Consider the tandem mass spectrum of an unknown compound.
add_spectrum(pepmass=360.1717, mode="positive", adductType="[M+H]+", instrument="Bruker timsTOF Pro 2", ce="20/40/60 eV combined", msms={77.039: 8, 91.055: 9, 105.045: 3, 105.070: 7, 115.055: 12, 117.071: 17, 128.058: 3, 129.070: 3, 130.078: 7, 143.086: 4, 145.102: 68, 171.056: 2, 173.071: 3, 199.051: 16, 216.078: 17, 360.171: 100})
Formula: C22H21N3O2
What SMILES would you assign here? CC1(C)CC(NC(=O)c2ccc(=O)n(-c3ccccc3)n2)c2ccccc21
